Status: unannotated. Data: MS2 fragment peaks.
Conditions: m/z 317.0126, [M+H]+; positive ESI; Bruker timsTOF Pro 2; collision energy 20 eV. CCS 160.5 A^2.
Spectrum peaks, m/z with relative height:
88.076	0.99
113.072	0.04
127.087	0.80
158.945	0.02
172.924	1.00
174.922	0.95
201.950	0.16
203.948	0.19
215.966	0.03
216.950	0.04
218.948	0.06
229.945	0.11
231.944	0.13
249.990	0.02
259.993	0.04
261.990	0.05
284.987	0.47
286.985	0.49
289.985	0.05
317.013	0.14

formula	C11H13BrN2O4
smiles	COCCN1CN(C(=O)c2occc2Br)CC1=O
